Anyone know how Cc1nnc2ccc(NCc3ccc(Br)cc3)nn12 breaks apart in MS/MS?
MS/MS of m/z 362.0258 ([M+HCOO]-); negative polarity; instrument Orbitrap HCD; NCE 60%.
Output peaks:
44.998:5 64.019:7 78.918:5 105.045:3 106.040:24 133.051:100
